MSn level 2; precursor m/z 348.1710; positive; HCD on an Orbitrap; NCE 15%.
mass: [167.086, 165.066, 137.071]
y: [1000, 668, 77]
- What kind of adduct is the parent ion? [M+H]+
- Formula: C21H21N3O2
- Identify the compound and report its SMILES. c1cc(C)nn(C(C)C(=O)NC(c2ccccc2)c2ccccc2)c1=O
